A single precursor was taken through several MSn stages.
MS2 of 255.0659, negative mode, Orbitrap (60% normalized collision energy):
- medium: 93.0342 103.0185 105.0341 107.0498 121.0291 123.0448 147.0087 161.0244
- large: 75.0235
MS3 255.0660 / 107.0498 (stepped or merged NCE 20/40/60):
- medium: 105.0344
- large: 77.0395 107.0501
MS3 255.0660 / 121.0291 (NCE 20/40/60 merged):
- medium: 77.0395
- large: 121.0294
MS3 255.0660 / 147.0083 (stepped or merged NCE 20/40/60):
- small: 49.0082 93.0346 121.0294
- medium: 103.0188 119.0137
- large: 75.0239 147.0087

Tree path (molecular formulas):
C15H11O4-, minus C8H4O3 gives C7H7O-
C15H11O4-, minus C8H6O2 gives C7H5O2-
C15H11O4-, minus C7H8O gives C8H3O3-
Adduct: [M-H]-
Formula: C15H12O4
Class: Benzenoids > Benzene and substituted derivatives > Benzoic acids and derivatives
Np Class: Shikimates and Phenylpropanoids; Phenolic acids (C6-C1)
Smiles: O=C(O)c1ccccc1C(=O)OCc1ccccc1
Name: Monobenzyl phthalate
Reported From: Nicotiana tabacum
